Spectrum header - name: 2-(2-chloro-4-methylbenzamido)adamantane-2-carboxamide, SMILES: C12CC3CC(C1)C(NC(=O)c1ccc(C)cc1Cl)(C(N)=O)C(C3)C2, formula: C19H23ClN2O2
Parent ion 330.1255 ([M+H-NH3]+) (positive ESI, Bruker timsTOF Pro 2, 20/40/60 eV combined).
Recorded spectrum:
153.011 100
302.132 57
125.016 24
89.039 5
330.126 3
99.000 2
Collision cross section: 172.9
